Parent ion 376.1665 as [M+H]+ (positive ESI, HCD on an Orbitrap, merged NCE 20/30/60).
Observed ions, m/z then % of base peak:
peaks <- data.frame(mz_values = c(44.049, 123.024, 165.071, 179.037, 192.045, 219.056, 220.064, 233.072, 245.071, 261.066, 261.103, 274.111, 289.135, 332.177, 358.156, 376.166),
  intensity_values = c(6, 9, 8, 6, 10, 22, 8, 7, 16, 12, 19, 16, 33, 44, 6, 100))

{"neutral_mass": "375.1594", "precursor_ion": "C19H23FN3O4+", "neutral_losses": "H2O (water) to 358.156; CO2 (carbon dioxide) to 332.177", "formula": "C19H22FN3O4", "rdbe": "10", "class": "Quinoline carboxylic acids", "groups": "carboxylic acid; methoxy; secondary amine; aniline nitrogen; benzene ring; pyridine; piperazine", "name": "Gatifloxacin", "smiles": "CC1CN(c2c(F)cc3c(=O)c(C(=O)O)cn(C4CC4)c3c2OC)CCN1"}
